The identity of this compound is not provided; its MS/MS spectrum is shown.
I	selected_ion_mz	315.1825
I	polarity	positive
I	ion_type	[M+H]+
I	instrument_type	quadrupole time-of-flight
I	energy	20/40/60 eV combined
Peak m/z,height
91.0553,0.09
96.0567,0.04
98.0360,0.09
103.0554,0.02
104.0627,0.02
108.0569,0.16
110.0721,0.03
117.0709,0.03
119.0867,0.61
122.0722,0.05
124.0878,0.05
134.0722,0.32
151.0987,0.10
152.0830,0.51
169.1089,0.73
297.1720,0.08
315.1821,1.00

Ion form [M+H]+; neutral M computed as 315.1825 - 1.0073 = 314.1752.
Even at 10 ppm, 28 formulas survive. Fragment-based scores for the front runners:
C14H23FN4O3 -0.6 ppm, 100%
C17H22N4O2 +3.0 ppm, 100%
C14H26N4O2S -7.7 ppm, 97%
C10H19FN10O +7.9 ppm, 100%
Fragment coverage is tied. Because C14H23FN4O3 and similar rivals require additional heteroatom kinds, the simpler C17H22N4O2 is chosen (+3.0 ppm; RDBE 9).
Explained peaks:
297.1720 C17H21N4O+, loss of water (H2O)
169.1089 C7H13N4O+, loss of C10H10O
152.0830 C7H10N3O+, loss of C10H13NO
151.0987 C7H11N4+, loss of C10H12O2
134.0722 C7H8N3+, loss of C10H15NO2
119.0867 C9H11+, loss of C8H12N4O2
108.0569 C5H6N3+, loss of C12H17NO2
98.0360 C3H4N3O+, loss of C14H19NO
91.0553 C7H7+, loss of C10H16N4O2; benzyl/tropylium
Which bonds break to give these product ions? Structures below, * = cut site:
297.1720 *C(CCC(*)c1ncn[nH]1)CNC(=O)Cc1ccc(C)c(C)c1
169.1089 *NCC1CCC(c2ncn[nH]2)O1
152.0830 *CC1CCC(c2ncn[nH]2)O1
119.0867 *Cc1ccc(C)c(C)c1
Formula C17H22N4O2 - structure Cc1ccc(CC(=O)NCC2CCC(c3ncn[nH]3)O2)cc1C.
